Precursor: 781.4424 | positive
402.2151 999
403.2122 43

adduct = [2M+Na]+
neutral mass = 379.2260
formula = C23H29N3O2
precursor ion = C46H58N6NaO4+
instrument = Bruker timsTOF Pro 2
collision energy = 40 eV
ccs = 276.1
